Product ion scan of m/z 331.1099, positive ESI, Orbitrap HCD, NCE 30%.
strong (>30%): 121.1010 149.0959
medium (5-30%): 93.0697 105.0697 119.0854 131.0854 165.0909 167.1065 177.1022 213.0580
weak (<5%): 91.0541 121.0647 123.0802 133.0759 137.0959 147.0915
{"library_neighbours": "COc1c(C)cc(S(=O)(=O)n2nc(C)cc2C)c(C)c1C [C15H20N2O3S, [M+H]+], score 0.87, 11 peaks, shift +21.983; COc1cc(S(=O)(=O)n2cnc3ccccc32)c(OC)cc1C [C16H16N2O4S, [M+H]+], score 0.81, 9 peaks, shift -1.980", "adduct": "[M+H]+", "candidate_formulas": "C11H19N6O2PS (-0.5 ppm), C12H19ClN6OS (-1.0 ppm), C20H14F4 (-1.6 ppm), C17H18N2O3S (-3.6 ppm), C13H14N8OS (+4.5 ppm); 35 CHNOPSFCl formulas within 5 ppm", "formula": "C17H18N2O3S", "smiles": "COc1c(C)cc(S(=O)(=O)n2cnc3ccccc32)c(C)c1C"}
